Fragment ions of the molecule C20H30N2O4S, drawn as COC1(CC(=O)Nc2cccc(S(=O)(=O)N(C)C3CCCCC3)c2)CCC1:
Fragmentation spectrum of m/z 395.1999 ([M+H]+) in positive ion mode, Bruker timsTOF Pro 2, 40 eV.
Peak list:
large (> 30 %)	213.034; 239.086; 281.097 [C13H17N2O3S+]
medium (5–30 %)	92.050 [C6H6N+]; 186.092 [C12H12NO+]; 156.012 [C6H6NO2S+]; 170.028 [C7H8NO2S+]; 181.991 [C7H4NO3S+]; 85.066 [C5H9O+]; 159.068 [C10H9NO+]; 144.081 [C10H10N+]; 211.054; 187.055; 127.076 [C7H11O2+]
CCS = 206.0
